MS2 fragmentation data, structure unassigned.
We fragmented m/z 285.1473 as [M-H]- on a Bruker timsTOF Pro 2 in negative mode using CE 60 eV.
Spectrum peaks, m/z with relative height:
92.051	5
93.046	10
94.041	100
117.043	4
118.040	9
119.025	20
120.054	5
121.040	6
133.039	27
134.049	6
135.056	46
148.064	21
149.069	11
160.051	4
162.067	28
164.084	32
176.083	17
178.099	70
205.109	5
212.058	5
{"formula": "C14H18N6O", "smiles": "CN(C)c1nc(O)cc(C2CCN(c3cnccn3)C2)n1"}
